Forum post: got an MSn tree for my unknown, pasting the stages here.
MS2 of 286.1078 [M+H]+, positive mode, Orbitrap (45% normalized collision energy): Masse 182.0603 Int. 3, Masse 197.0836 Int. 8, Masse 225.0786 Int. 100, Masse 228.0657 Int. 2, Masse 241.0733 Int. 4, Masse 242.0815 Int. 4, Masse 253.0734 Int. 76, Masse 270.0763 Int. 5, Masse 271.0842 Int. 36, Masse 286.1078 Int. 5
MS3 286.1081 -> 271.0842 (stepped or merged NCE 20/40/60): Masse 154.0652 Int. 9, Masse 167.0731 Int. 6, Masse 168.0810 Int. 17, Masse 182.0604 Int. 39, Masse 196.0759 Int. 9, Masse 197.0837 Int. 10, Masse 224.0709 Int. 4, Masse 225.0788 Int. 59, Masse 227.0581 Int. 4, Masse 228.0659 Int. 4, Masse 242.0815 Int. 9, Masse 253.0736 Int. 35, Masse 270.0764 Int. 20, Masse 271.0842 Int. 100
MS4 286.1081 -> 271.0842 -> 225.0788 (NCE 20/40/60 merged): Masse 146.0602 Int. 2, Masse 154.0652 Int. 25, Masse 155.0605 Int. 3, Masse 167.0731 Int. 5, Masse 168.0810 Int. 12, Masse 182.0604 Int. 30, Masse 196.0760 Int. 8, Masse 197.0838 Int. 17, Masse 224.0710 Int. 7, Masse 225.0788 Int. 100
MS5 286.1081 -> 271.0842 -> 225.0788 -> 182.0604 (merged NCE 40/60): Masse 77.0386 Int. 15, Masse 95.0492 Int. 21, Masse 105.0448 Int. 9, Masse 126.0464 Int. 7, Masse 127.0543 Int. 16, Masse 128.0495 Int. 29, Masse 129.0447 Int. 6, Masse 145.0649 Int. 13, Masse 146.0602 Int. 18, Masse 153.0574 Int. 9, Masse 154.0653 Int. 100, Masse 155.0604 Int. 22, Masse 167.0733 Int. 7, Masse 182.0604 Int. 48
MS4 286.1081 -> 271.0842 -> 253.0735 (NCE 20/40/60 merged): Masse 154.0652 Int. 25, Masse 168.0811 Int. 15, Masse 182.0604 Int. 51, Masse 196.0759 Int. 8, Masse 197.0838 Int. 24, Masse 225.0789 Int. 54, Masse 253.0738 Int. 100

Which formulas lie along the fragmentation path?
C16H16NO4+ -(CH3)-> C15H13NO4+ -(CH2O2)-> C14H11NO2+ -(C2H3O)-> C12H8NO+
C16H16NO4+ -(CH3)-> C15H13NO4+ -(H2O)-> C15H11NO3+
Q: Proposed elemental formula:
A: C16H15NO4
Q: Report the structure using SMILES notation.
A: COc1cc2c(c(OC)c1O)c(=O)c1ccccc1n2C
